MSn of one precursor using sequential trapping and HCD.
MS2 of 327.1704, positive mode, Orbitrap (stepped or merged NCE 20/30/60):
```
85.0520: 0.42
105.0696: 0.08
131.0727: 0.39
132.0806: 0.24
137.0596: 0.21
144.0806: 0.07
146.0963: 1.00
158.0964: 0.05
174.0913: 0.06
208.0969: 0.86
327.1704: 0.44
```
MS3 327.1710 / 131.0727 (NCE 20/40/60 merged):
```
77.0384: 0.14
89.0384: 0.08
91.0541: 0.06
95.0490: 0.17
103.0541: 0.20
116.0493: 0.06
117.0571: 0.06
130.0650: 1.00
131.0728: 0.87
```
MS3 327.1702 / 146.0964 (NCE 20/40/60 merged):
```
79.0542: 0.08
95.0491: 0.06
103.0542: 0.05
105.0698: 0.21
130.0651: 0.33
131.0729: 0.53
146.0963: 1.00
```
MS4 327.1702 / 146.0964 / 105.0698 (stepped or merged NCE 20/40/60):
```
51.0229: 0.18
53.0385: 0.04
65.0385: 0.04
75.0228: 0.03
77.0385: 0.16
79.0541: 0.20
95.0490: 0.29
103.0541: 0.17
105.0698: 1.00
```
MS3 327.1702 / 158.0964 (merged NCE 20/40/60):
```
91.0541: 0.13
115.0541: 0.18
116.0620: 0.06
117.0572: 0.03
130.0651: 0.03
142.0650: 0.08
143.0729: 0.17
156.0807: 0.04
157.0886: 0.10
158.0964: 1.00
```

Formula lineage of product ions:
C19H23N2O3+, minus C10H14NO3 gives C9H9N+
C19H23N2O3+, minus C9H11NO3 gives C10H12N+, minus C2H3N gives C8H9+
C19H23N2O3+, minus C8H11NO3 gives C11H12N+
Adduct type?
[M+H]+
Which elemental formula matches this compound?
C19H22N2O3
Translate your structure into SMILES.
COc1cccc(OCC(=O)N2CCN(C)c3ccccc3C2)c1
